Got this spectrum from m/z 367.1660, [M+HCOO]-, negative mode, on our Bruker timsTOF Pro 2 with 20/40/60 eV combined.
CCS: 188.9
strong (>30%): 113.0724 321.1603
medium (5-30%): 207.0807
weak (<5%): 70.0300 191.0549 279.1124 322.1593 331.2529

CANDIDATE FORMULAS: C10H20F2N8O2 (+0.2 ppm), C20H22N2O2 (-1.0 ppm), C12H24ClFN6O (-1.9 ppm), C12H27ClN6S (-8.8 ppm); 28 CHNOPSFCl formulas within 10 ppm
FORMULA: C20H22N2O2
NEUTRAL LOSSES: CH2O2 (formic acid from the adduct) to 321.1603
SMILES: NC(=O)C1CCN(C(=O)CC(c2ccccc2)c2ccccc2)C1
NAME: 1-(3,3-diphenylpropanoyl)pyrrolidine-3-carboxamide
